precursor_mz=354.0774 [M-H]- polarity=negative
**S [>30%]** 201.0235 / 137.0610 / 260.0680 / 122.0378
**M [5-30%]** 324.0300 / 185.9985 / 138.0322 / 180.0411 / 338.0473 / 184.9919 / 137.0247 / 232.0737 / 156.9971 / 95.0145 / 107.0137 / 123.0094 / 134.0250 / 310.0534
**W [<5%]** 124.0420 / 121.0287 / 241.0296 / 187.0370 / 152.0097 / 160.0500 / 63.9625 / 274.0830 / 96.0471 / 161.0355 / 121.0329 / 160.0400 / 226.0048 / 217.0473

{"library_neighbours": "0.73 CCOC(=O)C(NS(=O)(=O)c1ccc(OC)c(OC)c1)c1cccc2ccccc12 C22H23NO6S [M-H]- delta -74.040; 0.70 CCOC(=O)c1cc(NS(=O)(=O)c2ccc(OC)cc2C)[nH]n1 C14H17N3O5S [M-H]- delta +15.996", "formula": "C14H17N3O6S", "groups": "ester, methoxy, sulfonamide, benzene ring, pyrazole", "smiles": "CCOC(=O)c1cc(NS(=O)(=O)c2ccc(OC)c(OC)c2)[nH]n1", "instrument": "Bruker timsTOF Pro 2", "collision_energy": "40 eV", "ccs": "184.7"}
